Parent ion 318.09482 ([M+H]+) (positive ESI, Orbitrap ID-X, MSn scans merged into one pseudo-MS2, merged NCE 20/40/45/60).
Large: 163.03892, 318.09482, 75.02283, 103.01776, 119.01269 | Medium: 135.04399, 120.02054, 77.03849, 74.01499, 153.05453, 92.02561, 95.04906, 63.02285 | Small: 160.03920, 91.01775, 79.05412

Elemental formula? C14H14F3NO4. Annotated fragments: 163.03892 C9H7O3+; 135.04399 C8H7O2+; 120.02054 C7H4O2+; 119.01269 C7H3O2+; 103.01776 C7H3O+; 77.03849 C6H5+; 75.02283 C6H3+; 74.01499 C6H2+. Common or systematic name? methyl 4-[3-(2,2,2-trifluoroethoxy)azetidine-1-carbonyl]benzoate. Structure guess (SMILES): COC(=O)c1ccc(C(=O)N2CC(OCC(F)(F)F)C2)cc1.
